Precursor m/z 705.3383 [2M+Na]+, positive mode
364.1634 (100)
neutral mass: 341.1739
formula: C19H23N3O3
fragments: 364.1634 C19H23N3NaO3+
instrument: Bruker timsTOF Pro 2
collision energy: 20 eV
ccs: 265.2
